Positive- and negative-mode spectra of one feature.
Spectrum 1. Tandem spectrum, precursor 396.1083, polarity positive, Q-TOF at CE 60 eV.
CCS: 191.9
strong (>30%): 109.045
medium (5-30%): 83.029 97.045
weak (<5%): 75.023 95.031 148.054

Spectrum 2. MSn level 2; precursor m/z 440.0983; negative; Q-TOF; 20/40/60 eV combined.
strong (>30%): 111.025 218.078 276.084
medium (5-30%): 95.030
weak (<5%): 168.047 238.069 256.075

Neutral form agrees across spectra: 395.1010 from 396.1083 as [M+H]+; 395.1001 from 440.0983 as [M+HCOO]-.
formula	C19H19F2NO4S
fragments	from the [M+H]+ precursor, 109.045 C7H6F+, 97.045 C6H6F+, 83.029 C5H4F+
smiles	O=C(COc1ccc(F)cc1)N(Cc1ccccc1F)C1CCS(=O)(=O)C1
name	N-(1,1-dioxo-1lambda6-thiolan-3-yl)-2-(4-fluorophenoxy)-N-[(2-fluorophenyl)methyl]acetamide
